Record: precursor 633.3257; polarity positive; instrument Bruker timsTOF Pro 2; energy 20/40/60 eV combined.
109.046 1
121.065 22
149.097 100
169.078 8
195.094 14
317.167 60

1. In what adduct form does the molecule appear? [2M+H]+
2. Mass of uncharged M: 316.1587
3. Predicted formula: C18H21FN2O2
4. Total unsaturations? 9
5. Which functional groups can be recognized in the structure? urea, benzene ring, aryl fluoride
6. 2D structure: CCOc1ccc(C(C)NC(=O)NCc2ccccc2F)cc1
